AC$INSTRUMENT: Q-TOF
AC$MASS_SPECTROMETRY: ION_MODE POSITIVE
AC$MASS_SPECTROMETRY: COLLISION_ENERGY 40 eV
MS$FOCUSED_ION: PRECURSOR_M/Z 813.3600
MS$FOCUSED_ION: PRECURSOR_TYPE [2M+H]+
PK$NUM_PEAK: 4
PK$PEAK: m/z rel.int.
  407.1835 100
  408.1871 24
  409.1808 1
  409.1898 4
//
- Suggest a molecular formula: C21H22N6O3
- Calculated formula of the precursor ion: C42H45N12O6+
- Write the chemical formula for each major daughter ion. 407.1835 C21H23N6O3+
